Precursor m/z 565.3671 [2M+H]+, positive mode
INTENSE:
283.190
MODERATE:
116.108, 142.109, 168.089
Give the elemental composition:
C12H22N6O2
What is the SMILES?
CN(C)c1nnc(CNC(=O)N2CCCC2(C)CO)[nH]1
MS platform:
Bruker timsTOF Pro 2
Collision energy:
20/40/60 eV combined
Collision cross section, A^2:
217.2
